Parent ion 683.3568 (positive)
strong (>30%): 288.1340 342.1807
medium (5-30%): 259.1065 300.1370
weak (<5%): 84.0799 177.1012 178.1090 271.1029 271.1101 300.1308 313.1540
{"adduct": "[2M+H]+", "formula": "C19H23N3O3", "fragments": "342.1807 C19H24N3O3+, 288.1340 C15H18N3O3+, 259.1065 C14H15N2O3+, 84.0799 C5H10N+", "smiles": "CN1C(=O)CCc2cc(NC(=O)C3CC(=O)N(CC4CC4)C3)ccc21", "instrument": "Bruker timsTOF Pro 2", "collision_energy": "40 eV", "ccs": "265.6"}
